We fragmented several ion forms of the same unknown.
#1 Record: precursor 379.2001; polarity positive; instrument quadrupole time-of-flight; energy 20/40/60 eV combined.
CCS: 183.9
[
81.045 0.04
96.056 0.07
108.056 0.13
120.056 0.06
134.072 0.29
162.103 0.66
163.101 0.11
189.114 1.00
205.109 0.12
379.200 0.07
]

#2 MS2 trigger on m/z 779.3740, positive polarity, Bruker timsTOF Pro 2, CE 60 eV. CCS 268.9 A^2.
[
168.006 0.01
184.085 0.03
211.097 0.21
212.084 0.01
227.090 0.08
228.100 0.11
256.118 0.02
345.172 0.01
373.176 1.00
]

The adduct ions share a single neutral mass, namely 378.1928 from 379.2001 as [M+H]+, 378.1924 from 779.3740 as [2M+Na]+.
Q: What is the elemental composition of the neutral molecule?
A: C19H22N8O
Q: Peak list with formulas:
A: from the [M+H]+ precursor, 205.109 C10H13N4O+, 189.114 C10H13N4+, 162.103 C9H12N3+, 134.072 C7H8N3+, 108.056 C5H6N3+
Q: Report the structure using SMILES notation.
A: Cc1ccc(-c2nnn(CC(=O)NC3CCCN(c4cccnn4)C3)n2)cc1
